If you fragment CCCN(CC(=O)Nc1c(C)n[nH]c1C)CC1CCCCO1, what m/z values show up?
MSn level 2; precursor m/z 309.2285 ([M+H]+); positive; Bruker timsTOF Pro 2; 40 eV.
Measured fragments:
79.055 (8)[C6H7+] 81.070 (16)[C6H9+] 86.096 (14)[C5H12N+]
112.087 (9)[C5H10N3+] 124.087 (8)[C6H10N3+] 142.123 (9)[C8H16NO+]
170.155 (100)[C10H20NO+]
